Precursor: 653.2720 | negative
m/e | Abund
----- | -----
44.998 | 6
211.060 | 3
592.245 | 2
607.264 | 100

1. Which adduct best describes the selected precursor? [M+HCOO]-
2. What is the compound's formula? C33H40N2O9
3. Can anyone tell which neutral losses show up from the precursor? CH2O2 (formic acid from the adduct) to 607.264
4. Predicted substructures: ester, methoxy, tertiary amine, benzene ring, indole, piperidine
5. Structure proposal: COC(=O)C1C2CC3c4[nH]c5cc(OC)ccc5c4CCN3CC2CC(OC(=O)c2cc(OC)c(OC)c(OC)c2)C1OC
6. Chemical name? reserpine
7. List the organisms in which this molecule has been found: Rauvolfia serpentina, Rauvolfia verticillata, among others
8. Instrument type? Orbitrap ID-X
9. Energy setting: 20% (normalized)
